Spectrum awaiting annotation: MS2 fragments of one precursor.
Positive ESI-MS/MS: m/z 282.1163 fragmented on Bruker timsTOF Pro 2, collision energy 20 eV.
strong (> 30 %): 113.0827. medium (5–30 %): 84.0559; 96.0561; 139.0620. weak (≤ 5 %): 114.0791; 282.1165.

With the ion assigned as [M+H]+, the free molecule has mass 282.1163 - 1.0073 = 281.1090.
Elemental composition C12H13F2N5O (+0.7 ppm, RDBE 8), picked from 19 formulas within 10 ppm.
Assign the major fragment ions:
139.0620 C5H7N4O+, loss of C7H7F2N
113.0827 C4H9N4+, loss of C8H5F2NO
96.0561 C4H6N3+, loss of C8H8F2N2O
84.0559 C3H6N3+, loss of C9H8F2N2O
Fragment-to-structure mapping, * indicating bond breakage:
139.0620 *C(=O)NCc1ncnn1C
113.0827 *NCc1ncnn1C
96.0561 *Cc1ncnn1C
84.0559 *c1ncnn1C
Everything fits N(Cc1cc(F)cc(F)c1)C(=O)NCc1ncnn1C, a C12H13F2N5O molecule.
